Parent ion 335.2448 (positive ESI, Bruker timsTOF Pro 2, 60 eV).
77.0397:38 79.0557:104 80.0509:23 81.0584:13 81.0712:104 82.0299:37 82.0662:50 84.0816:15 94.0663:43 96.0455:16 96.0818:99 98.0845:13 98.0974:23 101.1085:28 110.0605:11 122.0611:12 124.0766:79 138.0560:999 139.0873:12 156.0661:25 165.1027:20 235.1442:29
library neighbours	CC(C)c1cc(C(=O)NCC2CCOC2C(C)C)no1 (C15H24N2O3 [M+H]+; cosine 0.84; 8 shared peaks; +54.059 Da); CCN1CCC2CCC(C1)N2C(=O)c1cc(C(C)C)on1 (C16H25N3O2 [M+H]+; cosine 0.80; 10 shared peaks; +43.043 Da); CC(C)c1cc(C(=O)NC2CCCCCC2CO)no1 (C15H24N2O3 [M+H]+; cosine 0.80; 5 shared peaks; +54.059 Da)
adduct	[M+H]+
formula	C18H30N4O2
fragments	138.0560 C7H8NO2+, 81.0712 C6H9+, 79.0557 C6H7+
smiles	CC(C)c1cc(C(=O)N2CCCCC(N3CCN(C)CC3)C2)no1
